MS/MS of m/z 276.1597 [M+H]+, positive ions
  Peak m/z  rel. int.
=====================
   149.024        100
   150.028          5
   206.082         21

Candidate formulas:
C16H21NO3 (+1.0 ppm), C13H22FNO4 (-3.1 ppm), C9H18FN7O2 (+6.6 ppm); 10 CHNOPSFCl formulas within 10 ppm
State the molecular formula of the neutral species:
C16H21NO3
Which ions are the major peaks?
206.082 C11H12NO3+; 149.024 C8H5O3+
Rings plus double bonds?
7
Translate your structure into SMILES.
CC(C)C(C)N(C(=O)c1cccc(C(=O)O)c1)C1CC1
Instrument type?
Bruker timsTOF Pro 2
Which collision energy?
20 eV
Collision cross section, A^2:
164.6
